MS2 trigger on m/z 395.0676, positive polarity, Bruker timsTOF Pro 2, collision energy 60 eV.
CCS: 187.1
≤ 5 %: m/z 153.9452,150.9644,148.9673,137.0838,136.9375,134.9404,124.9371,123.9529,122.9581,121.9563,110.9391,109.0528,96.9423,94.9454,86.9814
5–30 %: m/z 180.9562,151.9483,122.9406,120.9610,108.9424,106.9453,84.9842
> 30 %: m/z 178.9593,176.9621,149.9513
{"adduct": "[M+H]+", "formula": "C17H16Cl2N4O3", "smiles": "CCOc1ccc(N(CCC#N)C(=O)Cn2ncc(Cl)c(Cl)c2=O)cc1"}
